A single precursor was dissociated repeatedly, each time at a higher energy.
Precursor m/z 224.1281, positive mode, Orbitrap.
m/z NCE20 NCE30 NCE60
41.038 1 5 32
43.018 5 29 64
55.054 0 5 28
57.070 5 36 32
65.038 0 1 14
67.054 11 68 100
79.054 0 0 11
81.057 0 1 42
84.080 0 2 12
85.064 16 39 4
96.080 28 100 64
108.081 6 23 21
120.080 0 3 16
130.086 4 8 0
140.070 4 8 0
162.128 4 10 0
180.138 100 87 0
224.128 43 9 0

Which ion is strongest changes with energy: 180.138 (C11H18NO+) at the low end, 67.054 (C5H7+) at the high end.
ADDUCT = [M+H]+
FORMULA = C12H17NO3
SMILES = Cc1cc(C(=O)O)c(C)n1C1CCCOC1
NAME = 2,5-dimethyl-1-(oxan-3-yl)-1H-pyrrole-3-carboxylic acid
